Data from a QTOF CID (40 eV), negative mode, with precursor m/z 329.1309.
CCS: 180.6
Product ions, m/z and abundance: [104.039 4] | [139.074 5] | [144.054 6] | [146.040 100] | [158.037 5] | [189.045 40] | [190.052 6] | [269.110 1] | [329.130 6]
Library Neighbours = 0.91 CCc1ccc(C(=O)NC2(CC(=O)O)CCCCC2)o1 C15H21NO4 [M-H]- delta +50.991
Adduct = [M-H]-
Formula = C18H19FN2O3
Smiles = O=C(O)CC1(NC(=O)c2ccc(F)c3ccncc23)CCCCC1
